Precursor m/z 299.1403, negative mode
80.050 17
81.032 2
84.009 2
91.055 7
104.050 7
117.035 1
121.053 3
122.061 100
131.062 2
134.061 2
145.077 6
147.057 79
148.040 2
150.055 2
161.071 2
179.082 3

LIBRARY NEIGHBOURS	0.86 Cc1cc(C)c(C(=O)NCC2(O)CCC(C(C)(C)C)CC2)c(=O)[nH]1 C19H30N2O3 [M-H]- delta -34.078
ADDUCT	[M-H]-
FORMULA	C17H20N2O3
SMILES	Cc1cc(C)c(C(=O)NCC(O)Cc2ccccc2)c(=O)[nH]1
INSTRUMENT	Bruker timsTOF Pro 2
COLLISION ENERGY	60 eV
CCS	175.2
